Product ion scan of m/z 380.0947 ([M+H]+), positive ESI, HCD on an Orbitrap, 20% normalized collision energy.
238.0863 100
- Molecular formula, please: C21H17NO4S
- Write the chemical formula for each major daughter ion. 238.0863 C15H12NO2+
- Molecular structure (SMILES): Cc1ccc(C(=O)Nc2cccc(C(=O)OCC(=O)c3cccs3)c2)cc1
